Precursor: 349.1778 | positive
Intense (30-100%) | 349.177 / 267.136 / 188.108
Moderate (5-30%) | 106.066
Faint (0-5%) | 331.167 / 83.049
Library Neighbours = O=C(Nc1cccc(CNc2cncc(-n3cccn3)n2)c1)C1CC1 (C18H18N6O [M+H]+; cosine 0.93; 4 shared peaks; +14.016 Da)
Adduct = [M+H]+
Formula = C19H20N6O
Smiles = O=C(Nc1cccc(CNc2cncc(-n3cccn3)n2)c1)C1CCC1
Instrument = Bruker timsTOF Pro 2
Collision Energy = 20 eV
Ccs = 182.0
